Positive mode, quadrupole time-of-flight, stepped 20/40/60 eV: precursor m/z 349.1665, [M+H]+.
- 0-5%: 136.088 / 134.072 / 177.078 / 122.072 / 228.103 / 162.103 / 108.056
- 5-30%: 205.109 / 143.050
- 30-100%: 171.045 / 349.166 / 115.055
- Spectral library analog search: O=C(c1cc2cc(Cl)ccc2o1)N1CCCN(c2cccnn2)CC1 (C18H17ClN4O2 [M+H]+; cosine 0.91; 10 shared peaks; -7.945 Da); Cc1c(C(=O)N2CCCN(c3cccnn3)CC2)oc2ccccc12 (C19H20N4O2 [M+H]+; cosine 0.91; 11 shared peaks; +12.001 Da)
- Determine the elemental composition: C20H20N4O2
- Which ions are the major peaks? 205.109 C10H13N4O+; 177.078 C8H9N4O+; 171.045 C11H7O2+; 143.050 C10H7O+; 136.088 C7H10N3+; 134.072 C7H8N3+; 122.072 C6H8N3+; 115.055 C9H7+
- What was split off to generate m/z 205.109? C10H8O
- Deduced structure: O=C(c1occc1-c1ccccc1)N1CCCN(c2cccnn2)CC1
- Identified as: 1-(3-phenylfuran-2-carbonyl)-4-(pyridazin-3-yl)-1,4-diazepane
